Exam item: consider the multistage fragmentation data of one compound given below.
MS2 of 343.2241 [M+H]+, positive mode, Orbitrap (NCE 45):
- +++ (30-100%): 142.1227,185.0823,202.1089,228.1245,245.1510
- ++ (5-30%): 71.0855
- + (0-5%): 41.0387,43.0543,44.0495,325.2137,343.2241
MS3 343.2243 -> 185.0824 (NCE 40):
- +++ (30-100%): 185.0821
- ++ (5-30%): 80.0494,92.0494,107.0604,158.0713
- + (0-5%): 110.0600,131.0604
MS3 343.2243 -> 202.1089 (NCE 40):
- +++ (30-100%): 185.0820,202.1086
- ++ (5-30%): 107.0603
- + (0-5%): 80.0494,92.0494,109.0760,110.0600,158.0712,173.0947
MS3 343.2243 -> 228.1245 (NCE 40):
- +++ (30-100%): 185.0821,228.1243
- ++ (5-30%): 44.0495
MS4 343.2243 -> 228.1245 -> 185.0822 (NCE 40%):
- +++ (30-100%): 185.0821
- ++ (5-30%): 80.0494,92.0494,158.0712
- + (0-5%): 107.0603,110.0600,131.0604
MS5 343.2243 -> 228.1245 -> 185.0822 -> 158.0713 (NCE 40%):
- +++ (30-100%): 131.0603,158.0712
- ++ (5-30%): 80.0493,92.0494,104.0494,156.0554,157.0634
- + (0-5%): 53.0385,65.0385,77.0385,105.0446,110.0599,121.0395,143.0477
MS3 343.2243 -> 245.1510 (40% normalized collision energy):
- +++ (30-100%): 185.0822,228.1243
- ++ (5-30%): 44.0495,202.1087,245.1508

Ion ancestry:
C18H27N6O+ -(C8H18N2O)-> C10H9N4+
C18H27N6O+ -(C8H15NO)-> C10H12N5+
C18H27N6O+ -(C6H13NO)-> C12H14N5+ -(C2H5N)-> C10H9N4+ -(CHN)-> C9H8N3+
C18H27N6O+ -(C6H10O)-> C12H17N6+
Which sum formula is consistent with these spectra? C18H26N6O
Structure, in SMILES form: CCC(CC)C(=O)NCCNc1ccc(Nc2cccc(C)n2)nn1
